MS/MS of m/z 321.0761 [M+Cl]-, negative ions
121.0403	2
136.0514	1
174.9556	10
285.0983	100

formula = C14H14N4O3
precursor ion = C14H14ClN4O3-
fragments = 285.0983 C14H13N4O3-
neutral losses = ClH (hydrogen chloride) to 285.0983
groups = amide; alcohol; pyridine
smiles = Cc1ncc(CO)c(C=NNC(=O)c2ccncc2)c1O
name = Pyridoxal isonicotinoyl hydrazone
instrument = Orbitrap ID-X
collision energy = NCE 15%
